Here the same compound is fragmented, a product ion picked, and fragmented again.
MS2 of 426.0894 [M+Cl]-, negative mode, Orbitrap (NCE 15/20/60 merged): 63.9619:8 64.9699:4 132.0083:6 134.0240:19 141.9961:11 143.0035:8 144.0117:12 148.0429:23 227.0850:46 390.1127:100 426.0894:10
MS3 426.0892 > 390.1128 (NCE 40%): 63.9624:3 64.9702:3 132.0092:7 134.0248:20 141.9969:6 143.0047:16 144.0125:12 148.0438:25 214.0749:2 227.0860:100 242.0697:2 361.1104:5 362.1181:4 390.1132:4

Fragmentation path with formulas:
C18H21ClN3O5S- -(ClH)-> C18H20N3O5S-
Best-fit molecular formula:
C18H21N3O5S
Report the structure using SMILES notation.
Cn1cc(S(=O)(=O)N2CCCCC2)cc1C(=O)Nc1ccc2c(c1)OCO2
